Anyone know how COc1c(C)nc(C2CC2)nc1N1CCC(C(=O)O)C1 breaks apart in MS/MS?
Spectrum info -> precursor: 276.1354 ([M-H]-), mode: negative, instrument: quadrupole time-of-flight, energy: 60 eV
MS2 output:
176.083   100; 174.067   57; 149.072   45; 163.074   15; 147.057   11; 162.067   11; 133.063   6; 133.039   6; 148.064   6; 162.077   5
CCS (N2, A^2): 174.0
